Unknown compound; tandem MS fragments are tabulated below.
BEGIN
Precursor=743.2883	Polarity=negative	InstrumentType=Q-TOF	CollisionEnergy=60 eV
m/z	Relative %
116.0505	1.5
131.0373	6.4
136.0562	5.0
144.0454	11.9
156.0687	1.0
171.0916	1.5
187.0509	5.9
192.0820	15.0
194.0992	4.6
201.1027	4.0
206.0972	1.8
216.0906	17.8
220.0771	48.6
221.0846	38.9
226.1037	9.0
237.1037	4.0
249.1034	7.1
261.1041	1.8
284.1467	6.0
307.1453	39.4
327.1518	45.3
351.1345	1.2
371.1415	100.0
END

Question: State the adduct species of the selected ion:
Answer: [2M-H]-
Question: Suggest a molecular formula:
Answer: C20H21FN2O4
Question: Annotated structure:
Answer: N(Cc1ccc(C(=O)O)cc1)C(=O)C(c1ccccc1F)N1CCOCC1
